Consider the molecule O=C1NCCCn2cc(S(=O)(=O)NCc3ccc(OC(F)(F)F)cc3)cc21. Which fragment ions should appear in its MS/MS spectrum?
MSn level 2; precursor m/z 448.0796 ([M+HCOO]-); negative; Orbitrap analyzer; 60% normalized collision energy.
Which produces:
[41.9981, 50] | [44.9977, 57] | [64.9698, 112] | [66.0344, 51] | [84.9901, 89] | [149.0714, 999] | [213.0332, 356] | [319.0364, 49]
